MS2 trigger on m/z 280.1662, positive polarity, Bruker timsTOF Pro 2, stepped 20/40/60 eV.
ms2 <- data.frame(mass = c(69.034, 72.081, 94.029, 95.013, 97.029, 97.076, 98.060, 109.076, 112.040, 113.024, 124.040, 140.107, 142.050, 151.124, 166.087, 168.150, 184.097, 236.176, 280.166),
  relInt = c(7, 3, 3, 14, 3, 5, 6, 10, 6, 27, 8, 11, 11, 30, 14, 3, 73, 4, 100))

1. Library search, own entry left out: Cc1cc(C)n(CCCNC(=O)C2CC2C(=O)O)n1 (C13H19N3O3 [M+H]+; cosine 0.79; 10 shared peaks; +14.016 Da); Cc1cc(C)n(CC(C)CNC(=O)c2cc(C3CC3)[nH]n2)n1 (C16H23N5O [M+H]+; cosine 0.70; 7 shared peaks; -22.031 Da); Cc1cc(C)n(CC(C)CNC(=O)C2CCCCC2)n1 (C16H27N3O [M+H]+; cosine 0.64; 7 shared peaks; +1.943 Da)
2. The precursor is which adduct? [M+H]+
3. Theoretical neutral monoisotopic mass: 279.1583
4. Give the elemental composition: C14H21N3O3
5. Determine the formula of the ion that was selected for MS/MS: C14H22N3O3+
6. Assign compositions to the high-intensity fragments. 184.097 C9H14NO3+; 166.087 C9H12NO2+; 151.124 C9H15N2+; 113.024 C5H5O3+; 95.013 C5H3O2+
7. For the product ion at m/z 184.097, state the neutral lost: C5H8N2
8. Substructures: carboxylic acid, amide, pyrazole
9. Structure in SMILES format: C1CC1(C(=O)O)C(=O)NCC(C)Cn1nc(C)cc1C
